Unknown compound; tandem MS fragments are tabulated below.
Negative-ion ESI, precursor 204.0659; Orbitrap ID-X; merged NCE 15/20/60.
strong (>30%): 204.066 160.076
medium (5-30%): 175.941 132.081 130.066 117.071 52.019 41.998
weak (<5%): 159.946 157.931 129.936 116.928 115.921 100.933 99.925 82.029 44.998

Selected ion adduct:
[M-H]-
Neutral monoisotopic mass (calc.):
205.0739
State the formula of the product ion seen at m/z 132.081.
C9H10N-
From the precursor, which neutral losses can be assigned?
CO2 (carbon dioxide) to 160.076
Marker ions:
41.998 = cyanate
What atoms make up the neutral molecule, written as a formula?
C11H11NO3
IHD?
7
Based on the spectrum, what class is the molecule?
Amino acids, peptides, and analogues
Known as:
Cinnamoylglycine
Tentative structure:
O=C(O)CNC(=O)C=Cc1ccccc1
